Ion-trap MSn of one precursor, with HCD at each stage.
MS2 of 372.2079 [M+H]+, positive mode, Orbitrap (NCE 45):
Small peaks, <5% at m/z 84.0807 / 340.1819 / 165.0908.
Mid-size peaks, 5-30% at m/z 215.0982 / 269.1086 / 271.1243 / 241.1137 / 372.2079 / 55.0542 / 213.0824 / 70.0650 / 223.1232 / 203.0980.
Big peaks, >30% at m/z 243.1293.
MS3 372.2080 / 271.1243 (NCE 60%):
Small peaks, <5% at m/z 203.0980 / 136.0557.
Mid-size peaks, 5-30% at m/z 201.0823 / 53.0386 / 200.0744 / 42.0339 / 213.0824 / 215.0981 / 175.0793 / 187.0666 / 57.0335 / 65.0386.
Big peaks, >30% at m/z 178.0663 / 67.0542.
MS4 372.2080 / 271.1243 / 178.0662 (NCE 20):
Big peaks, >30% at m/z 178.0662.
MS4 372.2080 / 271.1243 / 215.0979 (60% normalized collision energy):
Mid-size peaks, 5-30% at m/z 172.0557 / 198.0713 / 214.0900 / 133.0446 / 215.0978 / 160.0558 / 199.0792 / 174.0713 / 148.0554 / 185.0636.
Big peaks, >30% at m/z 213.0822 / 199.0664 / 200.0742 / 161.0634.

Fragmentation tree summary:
C21H27FN3O2+, minus C5H11NO gives C16H16FN2O+, minus C6H7N gives C10H9FNO+
C21H27FN3O2+, minus C5H11NO gives C16H16FN2O+, minus C3H4O gives C13H12FN2+
{"formula": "C21H26FN3O2", "smiles": "COCc1cc(N2CCCC(C(=O)NCC3CC3)C2)c2cc(F)ccc2n1"}
